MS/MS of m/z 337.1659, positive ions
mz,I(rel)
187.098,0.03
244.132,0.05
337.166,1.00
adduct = [M+H]+
formula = C19H20N4O2
fragments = 187.098 C10H11N4+
smiles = CC(Oc1ccccc1)C(=O)NCc1cc(-c2ccncc2)nn1C
instrument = Orbitrap ID-X
collision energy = NCE 20%
